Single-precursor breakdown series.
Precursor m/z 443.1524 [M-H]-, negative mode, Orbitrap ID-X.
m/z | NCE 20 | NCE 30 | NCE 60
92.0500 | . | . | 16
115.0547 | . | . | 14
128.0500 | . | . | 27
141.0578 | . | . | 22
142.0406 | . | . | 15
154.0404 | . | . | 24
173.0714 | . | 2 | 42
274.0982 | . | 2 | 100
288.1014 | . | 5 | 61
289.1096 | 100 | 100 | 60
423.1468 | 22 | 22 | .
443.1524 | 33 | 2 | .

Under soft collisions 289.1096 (C17H13N4O-) leads; under hard collisions 274.0982 (C17H12N3O-) leads.
fragments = 423.1468 C25H19N4O3-, 289.1096 C17H13N4O-, 274.0982 C17H12N3O-, 173.0714 C10H9N2O-, 92.0500 C6H6N-
formula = C25H21FN4O3
smiles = COc1cccc(C(=O)NN=C(c2ccccc2F)c2c(C)[nH]n(-c3ccccc3)c2=O)c1
